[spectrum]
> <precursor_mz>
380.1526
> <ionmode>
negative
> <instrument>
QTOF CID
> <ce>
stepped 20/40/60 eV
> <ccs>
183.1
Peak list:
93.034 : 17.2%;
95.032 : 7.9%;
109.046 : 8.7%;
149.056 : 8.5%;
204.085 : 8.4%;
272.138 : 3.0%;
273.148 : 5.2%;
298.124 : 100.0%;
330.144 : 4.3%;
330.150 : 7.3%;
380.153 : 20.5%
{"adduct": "[M+HCOO]-", "candidate_formulas": "C11H19F6N5 (-0.2 ppm), C18H22FNO4 (+3.3 ppm), C18H23ClFN3 (-6.1 ppm), C16H22ClN5O (+9.3 ppm); 39 CHNOPSFCl formulas within 10 ppm", "formula": "C18H22FNO4", "smiles": "CC1CCN(C(=O)C2=CC(O)C(O)C(O)C2)C1c1cccc(F)c1"}
